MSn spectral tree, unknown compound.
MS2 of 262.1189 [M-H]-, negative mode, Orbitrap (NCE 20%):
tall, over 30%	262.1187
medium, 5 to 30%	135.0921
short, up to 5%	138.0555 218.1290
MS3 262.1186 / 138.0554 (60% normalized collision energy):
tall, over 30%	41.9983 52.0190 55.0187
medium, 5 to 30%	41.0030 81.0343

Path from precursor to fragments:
C13H16N3O3-, minus C6H8N2O gives C7H8NO2-
State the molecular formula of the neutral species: C13H17N3O3. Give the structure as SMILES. Cc1c(C2C(C(=O)O)CC(=O)N2C2CC2)cnn1C.
